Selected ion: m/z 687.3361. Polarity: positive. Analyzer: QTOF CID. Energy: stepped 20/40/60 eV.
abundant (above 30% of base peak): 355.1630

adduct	[2M+Na]+
formula	C18H24N2O4
fragments	355.1630 C18H24N2NaO4+
